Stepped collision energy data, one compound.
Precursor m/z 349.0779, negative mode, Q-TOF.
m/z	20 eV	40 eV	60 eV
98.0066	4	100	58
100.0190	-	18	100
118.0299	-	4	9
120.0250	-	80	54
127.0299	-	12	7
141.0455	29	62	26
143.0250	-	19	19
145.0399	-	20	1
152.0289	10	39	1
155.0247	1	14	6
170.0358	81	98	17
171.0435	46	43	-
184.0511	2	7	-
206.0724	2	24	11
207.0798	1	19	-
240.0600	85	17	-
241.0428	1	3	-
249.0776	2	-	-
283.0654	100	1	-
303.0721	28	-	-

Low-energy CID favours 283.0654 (C14H11N4OS-), whereas high-energy CID favours 100.0190 (C7H2N-).
Q: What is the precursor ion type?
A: [M+HCOO]-
Q: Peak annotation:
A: 303.0721 C14H12FN4OS-; 283.0654 C14H11N4OS-; 240.0600 C13H10N3S-; 170.0358 C9H4N3O-; 152.0289 C6H6N3S-; 143.0250 C8H3N2O-; 127.0299 C8H3N2-; 120.0250 C7H3FN-
Q: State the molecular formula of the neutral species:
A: C14H13FN4OS
Q: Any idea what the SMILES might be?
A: C(=O)(NCc1nc(C)cs1)NCc1ccc(C#N)cc1F
